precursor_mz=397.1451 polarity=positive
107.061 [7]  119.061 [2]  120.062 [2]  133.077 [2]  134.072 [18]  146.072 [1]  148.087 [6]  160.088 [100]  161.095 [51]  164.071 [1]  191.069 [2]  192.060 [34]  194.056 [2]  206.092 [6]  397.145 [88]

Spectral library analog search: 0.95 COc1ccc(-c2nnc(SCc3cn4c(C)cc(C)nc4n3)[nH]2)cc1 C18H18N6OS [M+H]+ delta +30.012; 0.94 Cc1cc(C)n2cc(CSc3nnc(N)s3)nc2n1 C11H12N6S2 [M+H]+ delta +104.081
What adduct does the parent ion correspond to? [M+H]+
Write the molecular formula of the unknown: C19H20N6O2S
Translate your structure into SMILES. c1(C)cc(C)nc2nc(CSc3nnc(-c4ccc(OC)cc4OC)[nH]3)cn12
MS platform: Bruker timsTOF Pro 2
Energy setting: 20/40/60 eV combined
CCS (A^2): 195.5
